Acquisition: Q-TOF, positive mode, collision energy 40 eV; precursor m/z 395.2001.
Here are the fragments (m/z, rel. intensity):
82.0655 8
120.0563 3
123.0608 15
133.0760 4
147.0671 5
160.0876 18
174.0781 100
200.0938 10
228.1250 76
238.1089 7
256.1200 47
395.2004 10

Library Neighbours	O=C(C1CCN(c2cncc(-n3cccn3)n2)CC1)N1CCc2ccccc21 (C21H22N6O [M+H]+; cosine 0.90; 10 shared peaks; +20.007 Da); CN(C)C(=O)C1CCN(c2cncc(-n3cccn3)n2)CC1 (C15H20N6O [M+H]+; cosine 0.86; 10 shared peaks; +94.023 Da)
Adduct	[M+H]+
Neutral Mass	394.1917
Formula	C21H23FN6O
Fragments	256.1200 C13H14N5O+, 238.1089 C13H12N5+, 147.0671 C7H7N4+, 133.0760 C8H9N2+, 123.0608 C8H8F+, 82.0655 C5H8N+
Smiles	O=C(NCCc1ccccc1F)C1CCN(c2cncc(-n3cccn3)n2)CC1
